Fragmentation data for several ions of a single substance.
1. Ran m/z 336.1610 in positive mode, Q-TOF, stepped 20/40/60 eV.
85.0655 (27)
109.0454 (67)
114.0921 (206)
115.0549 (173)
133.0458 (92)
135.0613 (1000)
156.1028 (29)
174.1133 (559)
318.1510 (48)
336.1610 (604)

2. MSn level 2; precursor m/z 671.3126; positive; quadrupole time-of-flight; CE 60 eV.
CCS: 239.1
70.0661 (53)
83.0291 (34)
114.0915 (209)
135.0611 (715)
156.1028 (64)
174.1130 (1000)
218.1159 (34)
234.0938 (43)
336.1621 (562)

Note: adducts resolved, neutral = 335.1537 from 336.1610 as [M+H]+, 335.1527 from 671.3126 as [2M+H]+.
1. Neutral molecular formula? C18H22FNO4
2. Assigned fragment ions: from the [2M+H]+ precursor, 218.1159 C13H16NO2+, 174.1130 C8H16NO3+, 156.1028 C8H14NO2+, 114.0915 C6H12NO+, 70.0661 C4H8N+
3. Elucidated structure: O=C(O)CCN(CC1CCCO1)C(=O)C1CCc2cc(F)ccc21
